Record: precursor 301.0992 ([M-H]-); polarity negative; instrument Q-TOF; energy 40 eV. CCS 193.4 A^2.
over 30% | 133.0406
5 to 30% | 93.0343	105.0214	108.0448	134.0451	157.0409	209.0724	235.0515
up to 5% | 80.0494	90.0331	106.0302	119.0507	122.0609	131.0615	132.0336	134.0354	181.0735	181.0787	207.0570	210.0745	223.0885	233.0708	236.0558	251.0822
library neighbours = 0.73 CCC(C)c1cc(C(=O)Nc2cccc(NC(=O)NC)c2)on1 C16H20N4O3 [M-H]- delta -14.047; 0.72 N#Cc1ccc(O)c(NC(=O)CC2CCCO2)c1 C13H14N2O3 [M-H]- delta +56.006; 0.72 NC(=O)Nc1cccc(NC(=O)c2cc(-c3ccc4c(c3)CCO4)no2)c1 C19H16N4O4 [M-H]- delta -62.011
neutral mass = 302.1067
candidate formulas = C16H15FN2O3 (-0.6 ppm), C7H17F2N6O3P (-1.0 ppm), C10H21Cl2FN4O (-3.9 ppm); 50 CHNOPSFCl formulas within 10 ppm
formula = C16H15FN2O3
rdbe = 10
name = N-[3-(2-fluorophenyl)oxetan-3-yl]-1-methyl-2-oxo-1,2-dihydropyridine-4-carboxamide
smiles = Cn1ccc(C(=O)NC2(c3ccccc3F)COC2)cc1=O
